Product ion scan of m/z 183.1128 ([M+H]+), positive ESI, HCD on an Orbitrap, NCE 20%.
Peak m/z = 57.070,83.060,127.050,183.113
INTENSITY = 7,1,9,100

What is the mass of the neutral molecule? 182.1055. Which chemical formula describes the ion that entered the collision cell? C9H15N2O2+. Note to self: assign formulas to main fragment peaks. 127.050 C5H7N2O2+, 57.070 C4H9+. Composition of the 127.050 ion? C5H7N2O2+. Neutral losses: C4H8 (butene) to 127.050. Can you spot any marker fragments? 57.070 = butyl cation. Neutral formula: C9H14N2O2. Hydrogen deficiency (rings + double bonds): 4. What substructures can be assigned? carboxylic acid, pyrazole. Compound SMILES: Cn1cc(C(=O)O)c(C(C)(C)C)n1.
